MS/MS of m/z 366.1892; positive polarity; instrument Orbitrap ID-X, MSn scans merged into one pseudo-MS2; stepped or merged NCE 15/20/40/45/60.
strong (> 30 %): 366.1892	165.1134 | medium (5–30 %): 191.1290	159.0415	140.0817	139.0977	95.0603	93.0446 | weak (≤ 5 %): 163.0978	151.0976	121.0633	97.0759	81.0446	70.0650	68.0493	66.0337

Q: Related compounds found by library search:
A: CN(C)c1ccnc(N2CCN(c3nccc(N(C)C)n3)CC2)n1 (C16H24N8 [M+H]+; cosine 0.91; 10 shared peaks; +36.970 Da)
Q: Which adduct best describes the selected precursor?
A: [M+H]+
Q: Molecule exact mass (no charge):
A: 365.1827
Q: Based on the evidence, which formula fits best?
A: C18H22F3N5
Q: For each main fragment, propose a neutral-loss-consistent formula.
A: 191.1290 C10H15N4+; 165.1134 C8H13N4+; 159.0415 C8H6F3+; 95.0603 C5H7N2+; 93.0446 C5H5N2+
Q: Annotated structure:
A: C1CN(c2nccc(N(C)C)n2)CCN1Cc1ccccc1C(F)(F)F
